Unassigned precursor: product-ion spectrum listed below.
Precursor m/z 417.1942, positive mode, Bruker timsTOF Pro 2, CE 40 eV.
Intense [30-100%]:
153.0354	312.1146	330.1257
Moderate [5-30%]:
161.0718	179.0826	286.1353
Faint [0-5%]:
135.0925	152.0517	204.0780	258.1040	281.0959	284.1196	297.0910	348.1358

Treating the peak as [M+H]+ leaves a neutral of 417.1942 - 1.0073 = 416.1869 Da.
Formula: C21H25FN4O4, +2.3 ppm, RDBE 11 (one of 133 candidates at 10 ppm).
Top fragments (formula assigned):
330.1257 C17H17FN3O3+, loss of morpholine (C4H9NO)
312.1146 C17H15FN3O2+, loss of C4H11NO2
286.1353 C16H17FN3O+, loss of C5H9NO3
153.0354 C8H6FO2+, loss of C13H20N4O2
Structural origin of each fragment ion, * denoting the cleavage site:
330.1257 *C(=O)c1cnn2c1CC(CNC(=O)c1c(F)cccc1OC)CC2
153.0354 *C(=O)c1c(F)cccc1OC
The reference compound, COc1cccc(F)c1C(=O)NCC1CCn2ncc(C(=O)N3CCOCC3)c2C1, has the formula C21H25FN4O4.
